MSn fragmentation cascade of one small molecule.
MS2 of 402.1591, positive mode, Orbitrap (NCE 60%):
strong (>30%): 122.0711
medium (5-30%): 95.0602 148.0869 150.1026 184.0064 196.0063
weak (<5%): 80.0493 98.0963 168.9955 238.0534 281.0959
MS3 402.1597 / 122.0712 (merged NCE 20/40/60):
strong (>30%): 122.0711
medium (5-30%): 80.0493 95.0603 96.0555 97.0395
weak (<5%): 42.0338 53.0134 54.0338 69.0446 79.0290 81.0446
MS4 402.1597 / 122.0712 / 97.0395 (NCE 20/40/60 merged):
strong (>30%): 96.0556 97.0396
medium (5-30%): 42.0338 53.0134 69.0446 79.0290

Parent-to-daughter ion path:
C19H24N5O3S+, minus C13H16N2O3S gives C6H8N3+
1. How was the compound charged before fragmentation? [M+H]+
2. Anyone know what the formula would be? C19H23N5O3S
3. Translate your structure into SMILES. O=C1c2ccccc2S(=O)(=O)N1CCCCN1CCN(c2ncccn2)CC1
4. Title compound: Ipsapirone
